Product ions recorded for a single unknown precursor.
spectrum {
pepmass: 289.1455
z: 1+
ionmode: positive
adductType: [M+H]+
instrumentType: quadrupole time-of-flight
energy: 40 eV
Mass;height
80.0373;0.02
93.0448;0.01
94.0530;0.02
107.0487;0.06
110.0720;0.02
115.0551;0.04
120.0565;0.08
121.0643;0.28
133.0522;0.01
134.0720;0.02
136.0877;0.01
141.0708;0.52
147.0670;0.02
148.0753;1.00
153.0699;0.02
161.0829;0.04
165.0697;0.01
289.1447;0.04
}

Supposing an [M+H]+ ion, M works out to 289.1455 - 1.0073 = 288.1382 Da.
Candidates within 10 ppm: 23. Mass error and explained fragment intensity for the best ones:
C15H17FN4O -1.4 ppm, 99%
C18H16N4 +2.5 ppm, 98%
C8H14F2N10 +3.9 ppm, 100%
C10H20N6O2S +4.8 ppm, 95%
C15H20N4S -9.2 ppm, 98%
Equal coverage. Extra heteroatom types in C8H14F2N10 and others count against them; C18H16N4 stands (+2.5 ppm, RDBE 13).
Peak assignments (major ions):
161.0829 C8H9N4+, loss of C10H8
148.0753 C7H8N4+, loss of C11H9
141.0708 C11H9+, loss of C7H8N4
120.0565 C6H6N3+, loss of C12H11N
Identified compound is 3-methyl-N-[(naphthalen-1-yl)methyl]-1H-pyrazolo[3,4-b]pyridin-5-amine; C18H16N4; Cc1n[nH]c2ncc(NCc3cccc4ccccc34)cc12
